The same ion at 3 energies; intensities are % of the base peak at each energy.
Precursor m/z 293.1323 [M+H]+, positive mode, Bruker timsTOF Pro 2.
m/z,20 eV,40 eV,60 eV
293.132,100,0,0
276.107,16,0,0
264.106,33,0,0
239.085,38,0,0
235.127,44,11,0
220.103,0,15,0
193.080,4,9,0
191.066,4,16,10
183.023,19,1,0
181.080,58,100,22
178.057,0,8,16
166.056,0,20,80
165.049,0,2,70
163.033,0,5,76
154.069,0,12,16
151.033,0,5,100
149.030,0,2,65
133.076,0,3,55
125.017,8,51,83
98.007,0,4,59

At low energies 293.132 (C15H21N2O2S+) dominates the spectrum; 151.033 (C7H7N2S+) does so at high energies.
{"fragments": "276.107 C15H18NO2S+; 264.106 C14H18NO2S+; 239.085 C11H15N2O2S+; 235.127 C13H19N2S+; 220.103 C12H16N2S+; 191.066 C10H11N2S+; 183.023 C7H7N2O2S+; 181.080 C9H13N2S+", "formula": "C15H20N2O2S", "smiles": "CC(C)(C)c1cc(NC(=O)COCC2CC2)c(C#N)s1"}
